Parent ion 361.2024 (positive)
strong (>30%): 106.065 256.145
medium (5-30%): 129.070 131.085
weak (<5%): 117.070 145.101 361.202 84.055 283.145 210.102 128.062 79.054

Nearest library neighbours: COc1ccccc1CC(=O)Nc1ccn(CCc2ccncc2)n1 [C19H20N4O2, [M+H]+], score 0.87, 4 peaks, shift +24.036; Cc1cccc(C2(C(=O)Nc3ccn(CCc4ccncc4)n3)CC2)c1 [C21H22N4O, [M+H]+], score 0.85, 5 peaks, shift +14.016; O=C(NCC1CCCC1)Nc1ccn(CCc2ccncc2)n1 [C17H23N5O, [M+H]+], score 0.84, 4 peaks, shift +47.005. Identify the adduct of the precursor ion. [M+H]+. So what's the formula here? C22H24N4O. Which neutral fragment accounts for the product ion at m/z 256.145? C7H7N. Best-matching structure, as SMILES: Cc1ccccc1C1(C(=O)Nc2ccn(CCc3ccncc3)n2)CCC1. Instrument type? Orbitrap ID-X. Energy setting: merged NCE 15/20/60.
